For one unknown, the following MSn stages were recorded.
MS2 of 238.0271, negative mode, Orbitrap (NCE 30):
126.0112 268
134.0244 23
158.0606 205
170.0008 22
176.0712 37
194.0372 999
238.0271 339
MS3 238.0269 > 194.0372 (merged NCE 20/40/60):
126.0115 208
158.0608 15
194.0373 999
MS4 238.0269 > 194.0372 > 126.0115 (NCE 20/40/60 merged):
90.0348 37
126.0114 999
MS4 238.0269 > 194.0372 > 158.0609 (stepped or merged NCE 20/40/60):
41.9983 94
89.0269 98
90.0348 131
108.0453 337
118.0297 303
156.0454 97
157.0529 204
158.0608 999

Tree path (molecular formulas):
C11H9ClNO3- -(CO2)-> C10H9ClNO- -(C4H4O)-> C6H5ClN-
C11H9ClNO3- -(CO2)-> C10H9ClNO- -(ClH)-> C10H8NO-
Q: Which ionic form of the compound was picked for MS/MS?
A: [M-H]-
Q: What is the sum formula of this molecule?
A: C11H10ClNO3
Q: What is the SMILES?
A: O=C(O)c1ccc(NC(=O)C2CC2)cc1Cl
